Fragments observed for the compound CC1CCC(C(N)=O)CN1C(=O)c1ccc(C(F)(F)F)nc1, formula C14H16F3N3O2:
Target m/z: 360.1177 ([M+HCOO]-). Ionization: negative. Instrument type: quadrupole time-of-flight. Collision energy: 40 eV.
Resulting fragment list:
> 30 % | 146.0226 [C6H3F3N-]; 249.0854; 251.0977 [C13H13F2N2O-]
5–30 % | 124.0775; 211.0890; 231.0929 [C13H12FN2O-]; 249.0758; 271.1063 [C13H14F3N2O-]; 294.1071
≤ 5 % | 98.0593 [C5H8NO-]; 154.0495; 201.1032 [C12H13N2O-]; 215.0417; 241.0981; 244.1082 [C13H14N3O2-]; 314.1116 [C14H15F3N3O2-]
